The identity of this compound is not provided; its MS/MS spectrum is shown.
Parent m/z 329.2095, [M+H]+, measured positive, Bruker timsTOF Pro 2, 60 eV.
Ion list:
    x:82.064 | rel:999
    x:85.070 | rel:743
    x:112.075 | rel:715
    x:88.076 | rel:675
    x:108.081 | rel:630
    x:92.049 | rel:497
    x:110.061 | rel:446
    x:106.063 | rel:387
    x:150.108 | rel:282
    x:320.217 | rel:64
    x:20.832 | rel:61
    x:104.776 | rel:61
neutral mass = 328.2012
precursor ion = C17H25N6O+
fragments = 112.075 C6H10NO+; 110.061 C6H8NO+; 108.081 C7H10N+; 92.049 C6H6N+; 82.064 C5H8N+
formula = C17H24N6O
groups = tertiary amine, urea, pyridine, piperidine, pyrazole
name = 4-(dimethylamino)-N-{1-[(pyridin-2-yl)methyl]-1H-pyrazol-4-yl}piperidine-1-carboxamide
smiles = N(C(=O)N1CCC(N(C)C)CC1)c1cnn(Cc2ccccn2)c1
